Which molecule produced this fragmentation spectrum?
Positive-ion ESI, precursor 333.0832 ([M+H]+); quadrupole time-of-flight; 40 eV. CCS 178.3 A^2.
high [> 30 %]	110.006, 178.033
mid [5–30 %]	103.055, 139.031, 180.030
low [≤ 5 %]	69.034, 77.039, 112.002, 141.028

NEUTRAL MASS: 332.0750
PRECURSOR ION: C17H18ClN2OS+
FRAGMENTS: 178.033 C9H8NOS+; 139.031 C8H8Cl+; 103.055 C8H7+
FORMULA: C17H17ClN2OS
RDBE: 10
GROUPS: secondary amine; benzene ring; thiophene; aryl chloride
SMILES: c1ccc(C(C)NCc2nc(-c3cccs3)oc2C)c(Cl)c1
